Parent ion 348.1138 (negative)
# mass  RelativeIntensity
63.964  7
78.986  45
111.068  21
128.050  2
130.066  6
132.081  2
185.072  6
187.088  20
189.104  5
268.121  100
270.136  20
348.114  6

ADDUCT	[M-H]-
NEUTRAL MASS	349.1209
FORMULA	C15H19N5O3S
NAME	2-methanesulfonyl-N-methyl-N-[(4H-1,2,4-triazol-3-yl)methyl]-1,2,3,4-tetrahydroisoquinoline-3-carboxamide
SMILES	N1(S(C)(=O)=O)Cc2ccccc2CC1C(=O)N(C)Cc1nnc[nH]1
INSTRUMENT	Bruker timsTOF Pro 2
COLLISION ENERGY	stepped 20/40/60 eV
CCS	177.4
